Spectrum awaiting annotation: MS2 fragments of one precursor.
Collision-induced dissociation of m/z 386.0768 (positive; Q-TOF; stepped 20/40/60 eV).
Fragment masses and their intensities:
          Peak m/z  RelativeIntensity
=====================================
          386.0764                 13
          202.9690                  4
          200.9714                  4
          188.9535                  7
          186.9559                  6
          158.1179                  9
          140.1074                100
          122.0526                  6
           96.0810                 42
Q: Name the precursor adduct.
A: [M+H]+
Q: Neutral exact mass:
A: 385.0689
Q: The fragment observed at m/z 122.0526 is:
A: C8H7F+
Q: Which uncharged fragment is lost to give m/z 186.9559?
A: C10H17NO3
Q: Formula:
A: C17H21BrFNO3
Q: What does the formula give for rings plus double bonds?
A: 7
Q: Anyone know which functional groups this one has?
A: carboxylic acid; amide; benzene ring; piperidine; aryl fluoride; aryl bromide
Q: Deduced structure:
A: O=C(O)CCC1CCCN(C(=O)CCc2ccc(Br)cc2F)C1
